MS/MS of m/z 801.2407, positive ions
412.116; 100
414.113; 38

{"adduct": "[2M+Na]+", "formula": "C18H20ClN5O3", "instrument": "Bruker timsTOF Pro 2", "collision_energy": "stepped 20/40/60 eV", "ccs": "266.6"}
